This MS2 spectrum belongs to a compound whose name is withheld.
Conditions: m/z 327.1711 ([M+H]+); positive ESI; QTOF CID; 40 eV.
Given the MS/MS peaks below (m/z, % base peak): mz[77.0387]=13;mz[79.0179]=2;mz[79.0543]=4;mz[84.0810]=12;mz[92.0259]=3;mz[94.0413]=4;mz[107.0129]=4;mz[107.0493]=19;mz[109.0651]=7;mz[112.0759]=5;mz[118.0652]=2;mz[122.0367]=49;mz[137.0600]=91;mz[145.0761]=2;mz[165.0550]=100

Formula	C19H22N2O3
Groups	amide; methoxy; aniline nitrogen; benzene ring; pyrrolidine
Smiles	COc1cc(OC)cc(C(=O)N2CCC(Nc3ccccc3)C2)c1
